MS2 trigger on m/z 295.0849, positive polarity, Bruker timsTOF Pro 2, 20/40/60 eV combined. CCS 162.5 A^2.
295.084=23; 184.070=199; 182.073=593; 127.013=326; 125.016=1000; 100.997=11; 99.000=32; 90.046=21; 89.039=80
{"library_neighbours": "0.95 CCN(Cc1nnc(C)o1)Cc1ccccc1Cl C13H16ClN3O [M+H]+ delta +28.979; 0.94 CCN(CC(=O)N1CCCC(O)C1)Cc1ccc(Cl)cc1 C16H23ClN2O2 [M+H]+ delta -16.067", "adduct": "[M+H]+", "neutral_mass": "294.0771", "formula": "C14H15ClN2O3", "precursor_ion": "C14H16ClN2O3+", "fragments": "182.073 C10H13ClN+, 125.016 C7H6Cl+, 89.039 C7H5+", "diagnostic_ions": "125.016 = chlorobenzyl", "smiles": "CCN(Cc1nc(C(=O)O)co1)Cc1ccccc1Cl"}
